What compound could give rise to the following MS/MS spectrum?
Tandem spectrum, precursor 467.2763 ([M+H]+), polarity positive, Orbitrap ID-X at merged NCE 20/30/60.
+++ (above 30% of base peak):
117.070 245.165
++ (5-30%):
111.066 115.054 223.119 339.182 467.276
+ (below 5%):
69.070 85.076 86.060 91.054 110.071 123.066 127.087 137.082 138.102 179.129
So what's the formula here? C25H34N6O3
Structural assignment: CC(=O)N1CCN(Cc2ccc(C(C)Nc3nccc(N4C(=O)OCC4C(C)C)n3)cc2)CC1
Proper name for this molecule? Mutant IDH1 inhibitor
